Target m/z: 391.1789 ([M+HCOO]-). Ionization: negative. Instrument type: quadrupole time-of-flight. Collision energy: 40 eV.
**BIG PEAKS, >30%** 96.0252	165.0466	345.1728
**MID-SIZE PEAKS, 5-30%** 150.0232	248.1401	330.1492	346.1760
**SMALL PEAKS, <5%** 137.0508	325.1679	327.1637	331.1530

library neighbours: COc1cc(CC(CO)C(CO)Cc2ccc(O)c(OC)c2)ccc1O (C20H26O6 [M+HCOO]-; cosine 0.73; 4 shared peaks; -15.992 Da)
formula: C18H23FN4O2
fragments: 345.1728 C18H22FN4O2-, 248.1401 C13H18N3O2-, 165.0466 C8H6FN2O-, 150.0232 C7H3FN2O-, 137.0508 C7H6FN2-, 96.0252 C5H3FN-
smiles: CCn1cc(C(=O)NC(C)c2cncc(F)c2)c(C2CCOCC2)n1
